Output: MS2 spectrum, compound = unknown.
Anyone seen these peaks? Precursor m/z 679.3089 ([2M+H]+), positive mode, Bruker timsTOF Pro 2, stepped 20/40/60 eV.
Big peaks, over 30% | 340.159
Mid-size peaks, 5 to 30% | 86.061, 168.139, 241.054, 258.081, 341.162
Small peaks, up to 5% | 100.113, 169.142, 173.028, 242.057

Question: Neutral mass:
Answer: 339.1504
Question: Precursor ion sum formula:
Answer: C34H51N2O8S2+
Question: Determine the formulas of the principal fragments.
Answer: 340.159 C17H26NO4S+, 258.081 C11H16NO4S+, 241.054 C11H13O4S+, 168.139 C10H18NO+, 100.113 C6H14N+, 86.061 C4H8NO+
Question: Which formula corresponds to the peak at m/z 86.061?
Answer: C4H8NO+
Question: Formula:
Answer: C17H25NO4S
Question: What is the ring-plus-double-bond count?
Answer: 6
Question: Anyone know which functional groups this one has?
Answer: amide, sulfone, benzene ring
Question: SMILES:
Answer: CS(=O)(=O)c1ccc(OCCCC(=O)NC2CCCCC2)cc1
